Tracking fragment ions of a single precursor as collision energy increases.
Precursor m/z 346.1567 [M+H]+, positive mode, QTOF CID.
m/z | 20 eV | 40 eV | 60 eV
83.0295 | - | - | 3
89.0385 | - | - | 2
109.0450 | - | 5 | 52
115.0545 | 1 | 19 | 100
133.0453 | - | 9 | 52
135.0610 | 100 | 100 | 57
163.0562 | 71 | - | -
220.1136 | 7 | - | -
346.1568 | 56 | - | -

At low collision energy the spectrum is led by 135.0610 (C9H8F+); at high energy, 115.0545 (C9H7+) takes over.
{"fragments": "163.0562 C10H8FO+; 135.0610 C9H8F+; 133.0453 C9H6F+; 115.0545 C9H7+; 109.0450 C7H6F+", "formula": "C18H20FN3O3", "smiles": "c1cccc(C2(C(=O)N3CC(C)OC(c4nnc(C)o4)C3)CC2)c1F"}
